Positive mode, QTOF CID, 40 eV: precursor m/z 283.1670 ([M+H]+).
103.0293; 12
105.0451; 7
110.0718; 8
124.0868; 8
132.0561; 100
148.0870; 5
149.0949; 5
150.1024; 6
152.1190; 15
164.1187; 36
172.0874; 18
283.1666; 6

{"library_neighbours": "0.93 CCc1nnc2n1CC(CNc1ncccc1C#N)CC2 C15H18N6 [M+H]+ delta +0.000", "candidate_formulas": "C15H18N6 (+1.5 ppm), C11H23FN2O5 (+2.2 ppm), C11H26N2O4S (-5.7 ppm), C12H24F2N2OS (+7.0 ppm); 19 CHNOPSFCl formulas within 10 ppm", "formula": "C15H18N6", "smiles": "CCc1nnc2n1CC(CNc1ccc(C#N)cn1)CC2"}
